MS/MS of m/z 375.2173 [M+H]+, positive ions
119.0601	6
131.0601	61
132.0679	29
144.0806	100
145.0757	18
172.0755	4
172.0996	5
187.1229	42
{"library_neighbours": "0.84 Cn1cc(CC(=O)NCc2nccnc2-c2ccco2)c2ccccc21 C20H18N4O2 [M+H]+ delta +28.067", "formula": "C23H26N4O", "precursor_ion": "C23H27N4O+", "fragments": "187.1229 C12H15N2+; 172.0996 C11H12N2+; 172.0755 C11H10NO+; 145.0757 C9H9N2+; 144.0806 C10H10N+; 132.0679 C8H8N2+; 131.0601 C8H7N2+; 119.0601 C7H7N2+", "class": "Organoheterocyclic compounds > Indoles and derivatives", "smiles": "CC(C)CC(NC(=O)Cc1cn(C)c2ccccc12)c1nc2ccccc2[nH]1", "instrument": "Orbitrap ID-X", "collision_energy": "NCE 60%"}
